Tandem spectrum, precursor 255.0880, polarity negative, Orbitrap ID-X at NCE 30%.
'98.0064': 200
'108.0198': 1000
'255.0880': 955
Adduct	[M-H]-
Neutral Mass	256.0960
Formula	C13H12N4O2
Fragments	108.0198 C4H2N3O-
Groups	amide, lactam, benzene ring, pyrazole
Smiles	O=C1CCc2cc(C(=O)Nc3ccn[nH]3)ccc2N1
